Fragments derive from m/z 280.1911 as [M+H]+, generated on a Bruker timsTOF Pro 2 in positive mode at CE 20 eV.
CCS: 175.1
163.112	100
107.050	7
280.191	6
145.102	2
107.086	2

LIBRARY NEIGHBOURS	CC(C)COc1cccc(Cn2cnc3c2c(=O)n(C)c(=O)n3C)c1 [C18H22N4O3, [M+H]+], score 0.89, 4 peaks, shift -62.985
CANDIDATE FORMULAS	C16H25NO3 (+1.4 ppm), C14H27F2NS (+2.1 ppm), C11H26ClN5O (+4.4 ppm), C14H22FN5 (-7.5 ppm); 8 CHNOPSFCl formulas within 10 ppm
FORMULA	C16H25NO3
SMILES	CC(C)COc1cccc(CNC(C(=O)O)C(C)C)c1
